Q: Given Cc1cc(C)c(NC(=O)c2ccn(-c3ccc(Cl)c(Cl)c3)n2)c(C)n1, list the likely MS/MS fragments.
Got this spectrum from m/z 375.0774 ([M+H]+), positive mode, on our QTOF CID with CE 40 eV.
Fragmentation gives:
mz,intensity,formula
163.088,999,
212.999,458,C9H7Cl2N2+
375.078,170,C18H17Cl2N4O+
238.978,155,C10H5Cl2N2O+
357.068,121,C18H15Cl2N4+
178.030,30,
136.100,30,C8H12N2+
135.093,29,C8H11N2+
